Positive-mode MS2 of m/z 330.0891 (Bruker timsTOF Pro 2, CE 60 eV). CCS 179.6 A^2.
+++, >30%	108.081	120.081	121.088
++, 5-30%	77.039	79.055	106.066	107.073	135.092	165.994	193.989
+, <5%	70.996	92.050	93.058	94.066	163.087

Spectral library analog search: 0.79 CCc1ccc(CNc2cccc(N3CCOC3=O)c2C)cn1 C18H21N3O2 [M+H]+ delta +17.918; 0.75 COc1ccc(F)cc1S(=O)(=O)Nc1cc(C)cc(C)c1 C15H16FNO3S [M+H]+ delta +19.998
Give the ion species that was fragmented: [M+H]+
Exact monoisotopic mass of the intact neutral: 329.0810
Possible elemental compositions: C10H16N7O2PS (-1.7 ppm), C14H14F3N3OS (+2.6 ppm), C11H18F2NO6P (-6.6 ppm), C9H9F2N9O3 (+6.6 ppm); 73 CHNOPSFCl formulas within 10 ppm
Which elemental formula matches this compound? C14H14F3N3OS
Calculate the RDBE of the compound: 8
What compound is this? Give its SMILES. Cc1cc(CNC(=O)c2sc(C(F)(F)F)nc2C)cc(C)n1
